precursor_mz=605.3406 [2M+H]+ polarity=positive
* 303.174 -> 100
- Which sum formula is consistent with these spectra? C14H26N2O3S
- Major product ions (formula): 303.174 C14H27N2O3S+
- Instrument: Bruker timsTOF Pro 2
- Energy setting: 20 eV
- Collision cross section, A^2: 243.5
